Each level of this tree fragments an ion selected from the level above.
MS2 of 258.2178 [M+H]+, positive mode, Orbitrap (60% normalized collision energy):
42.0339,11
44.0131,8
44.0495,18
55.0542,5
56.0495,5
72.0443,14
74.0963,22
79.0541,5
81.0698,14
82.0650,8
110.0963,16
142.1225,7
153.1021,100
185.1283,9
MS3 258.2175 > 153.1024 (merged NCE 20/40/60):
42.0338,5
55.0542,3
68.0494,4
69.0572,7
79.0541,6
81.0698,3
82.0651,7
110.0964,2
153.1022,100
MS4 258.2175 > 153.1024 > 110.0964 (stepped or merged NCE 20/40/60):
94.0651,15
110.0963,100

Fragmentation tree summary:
C13H28N3O2+ -(C5H15NO)-> C8H13N2O+ -(CHNO)-> C7H12N+
Question: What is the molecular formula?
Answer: C13H27N3O2
Question: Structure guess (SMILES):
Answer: CCN(CC)C(=O)NCC1(COC)CCNCC1
